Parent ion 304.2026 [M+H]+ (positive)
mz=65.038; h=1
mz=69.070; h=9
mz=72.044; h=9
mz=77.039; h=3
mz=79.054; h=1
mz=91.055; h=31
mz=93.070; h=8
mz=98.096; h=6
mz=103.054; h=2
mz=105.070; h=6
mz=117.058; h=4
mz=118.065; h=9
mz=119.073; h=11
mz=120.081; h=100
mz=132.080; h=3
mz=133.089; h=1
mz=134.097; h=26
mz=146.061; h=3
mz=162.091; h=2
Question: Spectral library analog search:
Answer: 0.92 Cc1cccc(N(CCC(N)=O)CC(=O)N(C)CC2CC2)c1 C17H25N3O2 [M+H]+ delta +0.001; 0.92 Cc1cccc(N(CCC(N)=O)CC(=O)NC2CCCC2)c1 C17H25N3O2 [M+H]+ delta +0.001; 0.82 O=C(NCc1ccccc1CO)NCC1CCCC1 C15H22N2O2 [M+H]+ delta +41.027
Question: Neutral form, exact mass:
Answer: 303.1947
Question: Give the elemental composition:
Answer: C17H25N3O2
Question: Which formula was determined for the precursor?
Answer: C17H26N3O2+
Question: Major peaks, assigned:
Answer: 134.097 C9H12N+; 120.081 C8H10N+; 119.073 C8H9N+; 91.055 C7H7+; 72.044 C3H6NO+
Question: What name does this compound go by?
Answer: 3-({[(cyclobutylmethyl)carbamoyl]methyl}(3-methylphenyl)amino)propanamide
Question: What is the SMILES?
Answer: Cc1cccc(N(CCC(N)=O)CC(=O)NCC2CCC2)c1
Question: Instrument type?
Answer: Bruker timsTOF Pro 2
Question: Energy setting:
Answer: 60 eV
Question: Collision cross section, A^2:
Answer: 179.1
